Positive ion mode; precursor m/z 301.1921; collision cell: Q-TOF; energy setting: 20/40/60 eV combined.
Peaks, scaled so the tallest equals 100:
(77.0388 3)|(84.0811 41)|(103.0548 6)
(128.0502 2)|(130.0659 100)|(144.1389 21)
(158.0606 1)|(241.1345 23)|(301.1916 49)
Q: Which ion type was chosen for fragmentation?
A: [M+H]+
Q: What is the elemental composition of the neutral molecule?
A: C18H24N2O2
Q: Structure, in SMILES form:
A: C1CCC(OCCC)CN1C(=O)Cc1c[nH]c2ccccc12
